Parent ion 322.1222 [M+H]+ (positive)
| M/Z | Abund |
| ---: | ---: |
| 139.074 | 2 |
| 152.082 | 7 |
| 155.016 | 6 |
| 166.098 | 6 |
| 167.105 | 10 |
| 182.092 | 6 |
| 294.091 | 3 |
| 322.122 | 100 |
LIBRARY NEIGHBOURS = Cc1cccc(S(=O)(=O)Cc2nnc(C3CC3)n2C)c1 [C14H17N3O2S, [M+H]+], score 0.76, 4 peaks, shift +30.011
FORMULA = C15H19N3O3S
SMILES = n1c(OC)cc(C)nc1N(CC)S(=O)(=O)c1ccc(C)cc1
INSTRUMENT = Orbitrap ID-X
COLLISION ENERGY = NCE 20
